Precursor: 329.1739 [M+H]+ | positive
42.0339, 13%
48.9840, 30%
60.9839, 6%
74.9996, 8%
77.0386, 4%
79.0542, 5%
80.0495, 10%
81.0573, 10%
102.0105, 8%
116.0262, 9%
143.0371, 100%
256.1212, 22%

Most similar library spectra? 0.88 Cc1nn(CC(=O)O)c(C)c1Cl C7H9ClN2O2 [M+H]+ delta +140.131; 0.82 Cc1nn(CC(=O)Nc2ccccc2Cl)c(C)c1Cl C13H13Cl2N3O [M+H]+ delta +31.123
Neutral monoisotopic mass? 328.1666
MolecularFormula: C15H25ClN4O2
Annotation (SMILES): Cc1nn(CC(=O)NC(CC(C)C)C(=O)N(C)C)c(C)c1Cl
MS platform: Orbitrap ID-X, MSn scans merged into one pseudo-MS2
Energy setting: NCE 15/20/30/40/60 merged
